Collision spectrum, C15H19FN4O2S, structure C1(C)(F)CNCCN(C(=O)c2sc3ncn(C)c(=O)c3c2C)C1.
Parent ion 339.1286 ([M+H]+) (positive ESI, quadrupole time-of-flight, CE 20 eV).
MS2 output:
<masses>339.129 319.123 301.113 250.065 207.023</masses>
<heights>9 61 2 67 100</heights>
Ion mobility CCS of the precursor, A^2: 203.6
